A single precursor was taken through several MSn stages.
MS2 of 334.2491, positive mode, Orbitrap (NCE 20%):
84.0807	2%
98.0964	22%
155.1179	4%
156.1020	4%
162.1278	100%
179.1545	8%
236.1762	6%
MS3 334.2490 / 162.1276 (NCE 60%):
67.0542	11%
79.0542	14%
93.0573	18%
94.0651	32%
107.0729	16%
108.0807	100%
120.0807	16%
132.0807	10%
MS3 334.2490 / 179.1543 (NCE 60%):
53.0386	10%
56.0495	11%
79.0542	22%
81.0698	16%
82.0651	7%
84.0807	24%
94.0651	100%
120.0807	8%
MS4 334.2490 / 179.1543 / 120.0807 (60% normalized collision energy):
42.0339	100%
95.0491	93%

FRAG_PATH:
C19H32N3O2+, minus C8H16N2O2 gives C11H16N+
C19H32N3O2+, minus C8H13NO2 gives C11H19N2+, minus C3H9N gives C8H10N+
1. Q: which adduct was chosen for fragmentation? [M+H]+
2. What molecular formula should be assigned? C19H31N3O2
3. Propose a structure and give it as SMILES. Cn1cccc1C1CCCCCN1C(=O)CNC(=O)CC(C)(C)C
